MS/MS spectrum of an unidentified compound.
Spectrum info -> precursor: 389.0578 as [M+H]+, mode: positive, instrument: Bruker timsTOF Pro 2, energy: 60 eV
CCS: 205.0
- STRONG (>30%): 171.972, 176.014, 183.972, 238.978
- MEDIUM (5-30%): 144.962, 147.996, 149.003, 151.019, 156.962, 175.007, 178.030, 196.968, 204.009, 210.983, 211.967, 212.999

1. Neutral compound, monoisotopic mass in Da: 388.0494
2. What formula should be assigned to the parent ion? C18H15Cl2N4O2+
3. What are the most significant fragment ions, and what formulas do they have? 238.978 C10H5Cl2N2O+, 212.999 C9H7Cl2N2+, 210.983 C9H5Cl2N2+, 175.007 C9H4ClN2+, 144.962 C6H3Cl2+
4. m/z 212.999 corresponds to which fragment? C9H7Cl2N2+
5. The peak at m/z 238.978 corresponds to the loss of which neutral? C8H10N2O
6. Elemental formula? C18H14Cl2N4O2
7. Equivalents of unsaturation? 13
8. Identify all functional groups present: amide; benzene ring; pyrazole; aryl chloride
9. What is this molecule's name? 1-(2,4-dichlorophenyl)-N-(3-acetamidophenyl)-1H-pyrazole-4-carboxamide
10. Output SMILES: CC(=O)Nc1cccc(NC(=O)c2cnn(-c3ccc(Cl)cc3Cl)c2)c1
